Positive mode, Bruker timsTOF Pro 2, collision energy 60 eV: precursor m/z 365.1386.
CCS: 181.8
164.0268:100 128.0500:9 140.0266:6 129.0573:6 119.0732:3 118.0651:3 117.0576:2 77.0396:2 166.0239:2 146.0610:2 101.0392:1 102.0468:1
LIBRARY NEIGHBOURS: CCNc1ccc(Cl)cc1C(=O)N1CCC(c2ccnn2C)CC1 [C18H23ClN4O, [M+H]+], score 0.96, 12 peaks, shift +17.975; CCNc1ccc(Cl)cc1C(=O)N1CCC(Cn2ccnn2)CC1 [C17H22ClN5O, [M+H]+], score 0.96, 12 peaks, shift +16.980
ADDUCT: [M+H]+
FORMULA: C17H21ClN4O3
FRAGMENTS: 164.0268 C9H7ClN+; 140.0266 C7H7ClN+; 128.0500 C9H6N+
SMILES: CCNc1ccc(Cl)cc1C(=O)N1CC(OC)CC1c1nc(C)no1
